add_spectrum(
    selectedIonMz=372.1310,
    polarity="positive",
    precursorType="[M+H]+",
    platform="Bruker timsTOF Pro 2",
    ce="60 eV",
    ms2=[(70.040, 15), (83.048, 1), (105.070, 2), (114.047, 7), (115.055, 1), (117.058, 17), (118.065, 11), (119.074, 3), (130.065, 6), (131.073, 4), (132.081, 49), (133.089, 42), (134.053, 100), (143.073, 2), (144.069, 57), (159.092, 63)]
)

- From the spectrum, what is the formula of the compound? C15H19F2N5O2S
- Moieties: aniline nitrogen, sulfonamide, benzene ring
- What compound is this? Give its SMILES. CS(=O)(=O)N1CCc2c(cccc2NCc2ncnn2CC(F)F)C1
